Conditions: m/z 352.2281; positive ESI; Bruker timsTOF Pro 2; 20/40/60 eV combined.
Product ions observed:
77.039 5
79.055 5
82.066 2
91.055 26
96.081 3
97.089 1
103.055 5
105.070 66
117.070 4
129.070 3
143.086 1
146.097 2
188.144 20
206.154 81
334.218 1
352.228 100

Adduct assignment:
[M+H]+
Formula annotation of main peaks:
206.154 C13H20NO+; 188.144 C13H18N+; 105.070 C8H9+; 91.055 C7H7+; 77.039 C6H5+
What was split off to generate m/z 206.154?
C10H10O
Do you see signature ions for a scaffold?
91.055 = benzyl/tropylium; 77.039 = phenyl
What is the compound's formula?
C23H29NO2
What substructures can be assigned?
amide; alcohol; benzene ring; piperidine
Structure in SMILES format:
CC(CC(=O)N1CCC(CO)(Cc2ccccc2)CC1)c1ccccc1
